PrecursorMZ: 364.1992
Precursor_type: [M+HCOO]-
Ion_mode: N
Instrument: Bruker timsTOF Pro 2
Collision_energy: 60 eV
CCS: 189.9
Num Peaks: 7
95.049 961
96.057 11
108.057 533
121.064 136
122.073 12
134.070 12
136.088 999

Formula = C16H25N5O2
Precursor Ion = C17H26N5O4-
Smiles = C1CN(C2(CNC(=O)C3CCc4nnc(C)n4C3)CC2)CCO1
Name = 3-methyl-N-{[1-(morpholin-4-yl)cyclopropyl]methyl}-5H,6H,7H,8H-[1,2,4]triazolo[4,3-a]pyridine-6-carboxamide
